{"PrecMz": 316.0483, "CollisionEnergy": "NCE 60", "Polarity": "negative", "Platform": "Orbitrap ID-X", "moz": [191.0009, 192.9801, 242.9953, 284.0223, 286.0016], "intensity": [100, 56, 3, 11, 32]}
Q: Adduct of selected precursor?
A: [M-H]-
Q: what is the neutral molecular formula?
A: C15H12ClN3O3
Q: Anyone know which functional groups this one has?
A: amide, methoxy, benzene ring, pyridine, aryl chloride
Q: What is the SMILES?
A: n1c(-c2cc(Cl)c(OC)c(NC(C)=O)c2)oc2cccnc12
